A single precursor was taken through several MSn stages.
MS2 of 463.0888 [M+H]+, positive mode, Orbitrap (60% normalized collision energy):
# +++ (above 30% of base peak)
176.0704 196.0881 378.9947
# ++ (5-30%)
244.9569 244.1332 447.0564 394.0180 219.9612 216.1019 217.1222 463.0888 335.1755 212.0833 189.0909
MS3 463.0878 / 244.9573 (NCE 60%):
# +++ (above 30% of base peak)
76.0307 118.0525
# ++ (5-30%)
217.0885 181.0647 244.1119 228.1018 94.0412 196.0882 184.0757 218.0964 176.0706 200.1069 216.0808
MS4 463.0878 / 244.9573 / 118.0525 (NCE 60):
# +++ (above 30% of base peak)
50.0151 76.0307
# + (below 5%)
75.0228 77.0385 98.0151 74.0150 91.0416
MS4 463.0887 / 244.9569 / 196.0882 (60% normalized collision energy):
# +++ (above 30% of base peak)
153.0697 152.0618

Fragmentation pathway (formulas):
C21H24IN2O2+, minus C14H18O2 gives C7H6IN2+, minus I gives C7H6N2+
Q: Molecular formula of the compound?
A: C21H23IN2O2
Q: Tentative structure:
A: COc1cc2c(cc1OC)C(Nc1ccc(I)cc1)=NC1(CCCC1)C2
